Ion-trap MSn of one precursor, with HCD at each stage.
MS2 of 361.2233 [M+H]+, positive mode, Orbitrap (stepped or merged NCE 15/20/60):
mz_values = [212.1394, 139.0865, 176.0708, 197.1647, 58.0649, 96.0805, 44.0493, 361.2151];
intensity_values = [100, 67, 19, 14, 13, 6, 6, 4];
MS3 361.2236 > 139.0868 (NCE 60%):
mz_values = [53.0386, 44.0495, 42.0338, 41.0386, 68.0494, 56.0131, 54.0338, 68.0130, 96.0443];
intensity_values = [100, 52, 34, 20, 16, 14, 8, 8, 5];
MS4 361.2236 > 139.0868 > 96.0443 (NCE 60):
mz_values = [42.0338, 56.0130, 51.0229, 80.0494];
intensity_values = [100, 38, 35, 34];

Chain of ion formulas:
C19H29N4O3+ -(C12H18N2O2)-> C7H11N2O+ -(C2H5N)-> C5H6NO+
Formula: C19H28N4O3
Smiles: COc1cccc2c1CN(C(=O)NC1CCN(CC(=O)N(C)C)CC1)C2
